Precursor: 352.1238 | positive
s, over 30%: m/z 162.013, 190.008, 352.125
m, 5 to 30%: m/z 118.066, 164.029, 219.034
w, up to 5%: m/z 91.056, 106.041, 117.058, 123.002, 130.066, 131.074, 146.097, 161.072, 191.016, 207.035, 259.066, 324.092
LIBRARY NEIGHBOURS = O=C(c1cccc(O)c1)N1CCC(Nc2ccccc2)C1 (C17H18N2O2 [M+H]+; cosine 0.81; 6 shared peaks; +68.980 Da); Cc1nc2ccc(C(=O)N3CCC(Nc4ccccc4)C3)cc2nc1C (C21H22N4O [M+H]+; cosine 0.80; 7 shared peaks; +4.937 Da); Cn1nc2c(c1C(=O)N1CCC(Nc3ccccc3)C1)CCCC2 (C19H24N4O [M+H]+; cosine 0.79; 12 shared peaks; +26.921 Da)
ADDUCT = [M+H]+
FORMULA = C18H17N5OS
FRAGMENTS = 219.034 C9H7N4OS+, 190.008 C8H4N3OS+, 162.013 C7H4N3S+
SMILES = O=C(c1cnc(-c2ncccn2)s1)N1CCC(Nc2ccccc2)C1
NAME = N-phenyl-1-[2-(pyrimidin-2-yl)-1,3-thiazole-5-carbonyl]pyrrolidin-3-amine
INSTRUMENT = Bruker timsTOF Pro 2
COLLISION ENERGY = 20/40/60 eV combined
